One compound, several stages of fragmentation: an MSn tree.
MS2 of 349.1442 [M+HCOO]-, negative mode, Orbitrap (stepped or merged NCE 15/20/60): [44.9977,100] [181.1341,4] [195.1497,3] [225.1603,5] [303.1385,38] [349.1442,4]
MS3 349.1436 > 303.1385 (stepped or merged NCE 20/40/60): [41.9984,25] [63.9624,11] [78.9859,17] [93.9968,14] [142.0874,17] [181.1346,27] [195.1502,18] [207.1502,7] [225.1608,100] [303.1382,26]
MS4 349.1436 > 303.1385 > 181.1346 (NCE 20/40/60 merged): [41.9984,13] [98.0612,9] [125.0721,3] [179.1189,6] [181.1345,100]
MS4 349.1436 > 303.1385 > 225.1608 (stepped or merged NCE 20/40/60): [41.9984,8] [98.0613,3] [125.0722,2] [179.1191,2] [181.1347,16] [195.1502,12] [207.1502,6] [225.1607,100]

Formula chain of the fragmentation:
C14H25N2O6S- -(CH2O2)-> C13H23N2O4S- -(C3H6O3S)-> C10H17N2O-
C14H25N2O6S- -(CH2O2)-> C13H23N2O4S- -(CH2O2S)-> C12H21N2O2-
{"formula": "C13H24N2O4S", "smiles": "CC1CC(C(=O)NC2CCCN(S(C)(=O)=O)C2)CCO1"}
